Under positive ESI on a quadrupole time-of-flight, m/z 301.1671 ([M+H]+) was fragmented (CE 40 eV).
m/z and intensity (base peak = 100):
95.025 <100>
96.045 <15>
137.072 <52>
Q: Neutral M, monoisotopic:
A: 300.1586
Q: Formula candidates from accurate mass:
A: C16H20N4O2 (+4.0 ppm), C9H17FN10O (+9.1 ppm), C13H26F2O3S (+9.2 ppm); 25 CHNOPSFCl formulas within 10 ppm
Q: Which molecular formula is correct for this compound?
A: C16H20N4O2
Q: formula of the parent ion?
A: C16H21N4O2+
Q: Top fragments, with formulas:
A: 137.072 C7H9N2O+; 96.045 C5H6NO+; 95.025 C4H3N2O+
Q: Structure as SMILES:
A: CC(C)n1ccc(C(=O)N2CCC(Oc3cccnc3)C2)n1
